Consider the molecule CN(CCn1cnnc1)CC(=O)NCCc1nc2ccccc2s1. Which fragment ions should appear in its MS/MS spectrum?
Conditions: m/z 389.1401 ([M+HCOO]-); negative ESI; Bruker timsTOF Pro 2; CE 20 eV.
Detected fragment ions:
68.0260 14 = C2H2N3- | 182.1045 100 = C7H12N5O- | 343.1347 13 = C16H19N6OS-
CCS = 192.1
